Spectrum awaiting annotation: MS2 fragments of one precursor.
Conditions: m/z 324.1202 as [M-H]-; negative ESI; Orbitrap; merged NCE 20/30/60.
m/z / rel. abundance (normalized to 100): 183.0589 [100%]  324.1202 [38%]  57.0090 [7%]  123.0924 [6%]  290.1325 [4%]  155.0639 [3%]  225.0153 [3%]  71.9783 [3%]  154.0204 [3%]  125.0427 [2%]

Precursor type [M-H]-; M(neutral) = 324.1202 + 1.0073 = 325.1275 Da.
23 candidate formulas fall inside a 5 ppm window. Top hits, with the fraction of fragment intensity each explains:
C13H25FNO3PS -0.6 ppm, 87%
C12H21F2N3O3S +0.9 ppm, 100%
C15H23N3OS2 -2.4 ppm, 100%
C15H20FN3O2S +4.5 ppm, 95%
Rather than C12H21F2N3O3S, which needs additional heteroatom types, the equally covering C15H23N3OS2 is selected (-2.4 ppm, RDBE 6).
Diagnostic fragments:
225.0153 C9H9N2OS2-, loss of C6H13N
183.0589 C8H11N2OS-, loss of C7H11NS
155.0639 C7H11N2S-, loss of C8H11NOS
57.0090 CHN2O-, loss of C14H21NS2
Substructure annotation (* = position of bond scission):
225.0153 *C(=S)NNC(=O)c1csc(C)c1CC
183.0589 *NNC(=O)c1csc(C)c1CC
155.0639 *NC(=S)NC1CCCCC1
57.0090 *NNC(*)=O
Taken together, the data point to s1cc(C(=O)NNC(=S)NC2CCCCC2)c(CC)c1C (C15H23N3OS2).
